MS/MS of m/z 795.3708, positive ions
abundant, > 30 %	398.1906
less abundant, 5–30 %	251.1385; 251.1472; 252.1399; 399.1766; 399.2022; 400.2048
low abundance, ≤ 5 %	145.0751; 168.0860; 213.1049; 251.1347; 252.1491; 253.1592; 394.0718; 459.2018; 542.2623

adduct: [2M+H]+
formula: C22H27N3O2S
smiles: Cc1ccn2c(CNc3cccc(CS(=O)(=O)C4CCCCC4)c3)cnc2c1
instrument: Bruker timsTOF Pro 2
collision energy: stepped 20/40/60 eV
